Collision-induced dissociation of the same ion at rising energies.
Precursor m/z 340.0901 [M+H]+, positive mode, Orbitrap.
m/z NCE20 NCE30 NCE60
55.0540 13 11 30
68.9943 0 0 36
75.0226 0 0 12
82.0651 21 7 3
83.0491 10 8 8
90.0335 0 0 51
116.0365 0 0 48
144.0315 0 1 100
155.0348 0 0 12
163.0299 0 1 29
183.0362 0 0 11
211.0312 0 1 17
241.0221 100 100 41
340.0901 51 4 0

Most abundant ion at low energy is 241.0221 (C10H4F3N2O2+); at high energy it is 144.0315 (C8H4N2O+).
Fragments: 241.0221 C10H4F3N2O2+, 144.0315 C8H4N2O+, 116.0365 C7H4N2+, 90.0335 C6H4N+, 83.0491 C5H7O+, 82.0651 C5H8N+, 75.0226 C6H3+, 68.9943 CF3+
Formula: C15H12F3N3O3
Name: 6-{3-[5-(trifluoromethyl)-1,2,4-oxadiazol-3-yl]benzoyl}-3-oxa-6-azabicyclo[3.1.1]heptane
Smiles: O=C(c1cccc(-c2noc(C(F)(F)F)n2)c1)N1C2COCC1C2
